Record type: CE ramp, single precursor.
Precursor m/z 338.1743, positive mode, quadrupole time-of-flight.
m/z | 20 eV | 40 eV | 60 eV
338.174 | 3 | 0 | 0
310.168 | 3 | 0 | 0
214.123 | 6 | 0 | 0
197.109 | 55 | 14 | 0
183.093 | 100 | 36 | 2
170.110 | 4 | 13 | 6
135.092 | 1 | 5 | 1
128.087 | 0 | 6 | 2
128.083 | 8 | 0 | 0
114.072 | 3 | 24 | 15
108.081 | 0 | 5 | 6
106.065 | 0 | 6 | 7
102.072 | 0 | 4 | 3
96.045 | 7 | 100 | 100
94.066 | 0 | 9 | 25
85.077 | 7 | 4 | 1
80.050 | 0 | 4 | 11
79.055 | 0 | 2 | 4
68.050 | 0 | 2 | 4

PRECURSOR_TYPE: [M+H]+
Give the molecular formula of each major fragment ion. 197.109 C10H14FN2O+, 183.093 C9H12FN2O+, 114.072 C6H9FN+
Chemical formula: C14H20FN7O2
Best-matching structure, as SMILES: Cc1cc(CN2CC(F)CC2CN(C)C(=O)Cn2cnnn2)on1
